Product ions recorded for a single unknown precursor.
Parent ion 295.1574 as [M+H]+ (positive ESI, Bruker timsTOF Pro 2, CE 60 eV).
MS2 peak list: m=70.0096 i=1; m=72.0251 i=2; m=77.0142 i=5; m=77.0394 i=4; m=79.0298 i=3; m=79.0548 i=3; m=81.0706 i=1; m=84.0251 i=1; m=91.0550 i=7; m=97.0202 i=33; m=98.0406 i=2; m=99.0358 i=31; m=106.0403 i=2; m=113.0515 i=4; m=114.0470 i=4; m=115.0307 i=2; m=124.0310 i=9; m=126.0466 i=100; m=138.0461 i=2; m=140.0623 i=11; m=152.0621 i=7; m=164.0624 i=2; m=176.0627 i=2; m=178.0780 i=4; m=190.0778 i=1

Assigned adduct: [M+H]+. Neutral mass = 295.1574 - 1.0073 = 294.1501 Da.
formula_candidates=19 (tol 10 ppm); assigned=C14H19FN4O2; error=+3.1 ppm; rdbe=7
Annotated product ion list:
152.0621 C7H7FN3+, loss of C7H13NO2
140.0623 C6H7FN3+, loss of C8H13NO2
126.0466 C5H5FN3+, loss of C9H15NO2
124.0310 C5H3FN3+, loss of C9H17NO2
114.0470 C4H5FN3+, loss of C10H15NO2
99.0358 C4H4FN2+, loss of C10H16N2O2
97.0202 C4H2FN2+, loss of C10H18N2O2
These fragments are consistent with (2R,5S)-5-[1-(5-fluoropyrimidin-2-yl)piperidin-4-yl]oxolane-2-carboxamide, C14H19FN4O2 (NC(=O)C1CCC(C2CCN(c3ncc(F)cn3)CC2)O1).
